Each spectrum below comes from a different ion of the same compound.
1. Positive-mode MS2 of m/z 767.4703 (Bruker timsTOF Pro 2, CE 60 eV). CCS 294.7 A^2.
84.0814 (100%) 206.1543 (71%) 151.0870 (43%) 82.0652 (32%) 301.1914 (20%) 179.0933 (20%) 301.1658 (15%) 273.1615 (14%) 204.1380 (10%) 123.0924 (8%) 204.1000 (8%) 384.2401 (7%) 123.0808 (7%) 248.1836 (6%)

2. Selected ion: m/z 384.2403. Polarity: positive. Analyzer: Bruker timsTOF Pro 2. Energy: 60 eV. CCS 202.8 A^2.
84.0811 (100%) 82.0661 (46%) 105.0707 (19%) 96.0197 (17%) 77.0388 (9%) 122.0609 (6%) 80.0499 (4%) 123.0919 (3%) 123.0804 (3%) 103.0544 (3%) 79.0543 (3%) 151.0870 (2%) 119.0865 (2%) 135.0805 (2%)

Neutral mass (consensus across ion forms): 383.2315 from 767.4703 as [2M+H]+, 383.2330 from 384.2403 as [M+H]+
{"formula": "C21H29N5O2", "fragments": "from the [M+H]+ precursor, 105.0707 C8H9+, 96.0197 C3H2N3O+, 84.0811 C5H10N+, 82.0661 C5H8N+, 77.0388 C6H5+", "smiles": "Cc1ccc(C)c(OC2CCN(C(=O)c3cn(C4CCNCC4)nn3)CC2)c1"}
